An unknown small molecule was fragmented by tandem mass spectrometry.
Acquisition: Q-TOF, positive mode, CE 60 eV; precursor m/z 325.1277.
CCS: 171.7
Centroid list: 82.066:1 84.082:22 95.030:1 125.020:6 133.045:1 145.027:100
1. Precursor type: [M+H]+
2. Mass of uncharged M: 324.1198
3. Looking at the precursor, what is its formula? C15H16F3N4O+
4. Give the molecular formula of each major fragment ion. 145.027 C7H4F3+, 84.082 C5H10N+
5. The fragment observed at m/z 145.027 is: C7H4F3+
6. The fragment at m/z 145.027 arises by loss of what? C8H12N4O
7. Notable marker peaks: 84.082 = tetrahydropyridinium (piperidine type)
8. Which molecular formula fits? C15H15F3N4O
9. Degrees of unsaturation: 9
10. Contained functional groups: amide; benzene ring; piperidine; aryl fluoride
11. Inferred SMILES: O=C(Cc1cc(F)c(F)cc1F)N1CCC(n2ccnn2)CC1
12. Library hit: 1-[4-(1H-1,2,3-triazol-1-yl)piperidin-1-yl]-2-(2,4,5-trifluorophenyl)ethan-1-one
